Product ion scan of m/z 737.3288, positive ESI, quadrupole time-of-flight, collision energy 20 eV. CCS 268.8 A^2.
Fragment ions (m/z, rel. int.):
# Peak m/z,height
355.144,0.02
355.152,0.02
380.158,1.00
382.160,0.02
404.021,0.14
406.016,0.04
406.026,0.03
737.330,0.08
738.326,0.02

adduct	[2M+Na]+
formula	C19H23N3O4
fragments	380.158 C19H23N3NaO4+
